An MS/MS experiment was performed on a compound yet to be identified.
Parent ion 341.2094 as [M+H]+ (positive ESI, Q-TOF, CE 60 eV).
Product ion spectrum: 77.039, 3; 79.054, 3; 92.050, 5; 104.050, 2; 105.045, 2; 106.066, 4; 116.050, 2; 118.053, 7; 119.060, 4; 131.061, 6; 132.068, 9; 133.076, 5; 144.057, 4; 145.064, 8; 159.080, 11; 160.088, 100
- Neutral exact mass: 340.2012
- Can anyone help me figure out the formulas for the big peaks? 160.088 C9H10N3+; 133.076 C8H9N2+; 132.068 C8H8N2+; 131.061 C8H7N2+; 119.060 C7H7N2+; 118.053 C7H6N2+; 106.066 C7H8N+; 92.050 C6H6N+
- What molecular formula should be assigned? C18H24N6O
- how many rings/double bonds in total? 10
- Title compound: ({1,3-dimethyl-1H-pyrazolo[3,4-b]pyridin-5-yl}methyl)({[(2R,3S)-2-(1H-pyrazol-5-yl)oxan-3-yl]methyl})amine
- Write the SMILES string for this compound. Cc1nn(C)c2ncc(CNCC3CCCOC3c3ccn[nH]3)cc12
